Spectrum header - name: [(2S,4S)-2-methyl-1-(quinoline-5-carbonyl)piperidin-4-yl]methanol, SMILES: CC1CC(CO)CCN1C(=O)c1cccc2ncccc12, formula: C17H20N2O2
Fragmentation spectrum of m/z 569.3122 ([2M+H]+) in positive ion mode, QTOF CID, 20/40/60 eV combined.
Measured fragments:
112.112 4.7, 156.044 16.4, 158.061 9.9, 174.057 5.8, 285.160 100.0
CCS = 228.6
